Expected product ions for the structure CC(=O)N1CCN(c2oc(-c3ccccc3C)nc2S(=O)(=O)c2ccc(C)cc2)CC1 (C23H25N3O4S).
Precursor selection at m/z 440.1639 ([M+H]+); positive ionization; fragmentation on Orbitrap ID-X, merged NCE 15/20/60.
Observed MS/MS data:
BEGIN PEAKS
67.0412   0.02 = C4H5N+
67.0537   0.03
83.0601   0.02 = C4H7N2+
84.0678   0.08 = C4H8N2+
91.0538   0.11 = C7H7+
97.0756   0.04 = C5H9N2+
109.0518   0.03 = C6H7NO+
109.0644   0.04
111.0259   0.04 = C6H7S+
112.0752   0.05 = C6H10NO+
119.0486   0.57
124.0863   0.09
125.0704   0.03 = C6H9N2O+
126.0783   0.13 = C6H10N2O+
130.0644   0.05 = C9H8N+
139.0207   0.37 = C7H7OS+
158.0595   0.05
168.0890   0.03
285.1473   1.00
440.1631   0.03 = C23H26N3O4S+
END PEAKS
